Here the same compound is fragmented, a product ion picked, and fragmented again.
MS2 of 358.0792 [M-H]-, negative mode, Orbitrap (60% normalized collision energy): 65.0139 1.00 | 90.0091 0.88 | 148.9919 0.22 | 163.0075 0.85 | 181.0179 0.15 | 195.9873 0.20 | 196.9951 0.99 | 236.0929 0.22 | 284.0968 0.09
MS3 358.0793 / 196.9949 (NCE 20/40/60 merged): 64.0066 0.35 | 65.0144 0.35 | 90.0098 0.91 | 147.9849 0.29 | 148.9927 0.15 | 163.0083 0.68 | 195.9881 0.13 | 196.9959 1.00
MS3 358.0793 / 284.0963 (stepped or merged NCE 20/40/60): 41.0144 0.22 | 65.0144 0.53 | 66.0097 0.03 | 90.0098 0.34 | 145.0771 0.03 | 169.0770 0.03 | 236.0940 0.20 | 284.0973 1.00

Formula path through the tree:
C16H16N5OS2-, minus C10H11NO gives C6H5N4S2-
C16H16N5OS2-, minus C2H2OS gives C14H14N5S-
- Formula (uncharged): C16H17N5OS2
- Structure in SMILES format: CSc1nc(N)nc(SCC(=O)Nc2c(C)cccc2C)c1C#N
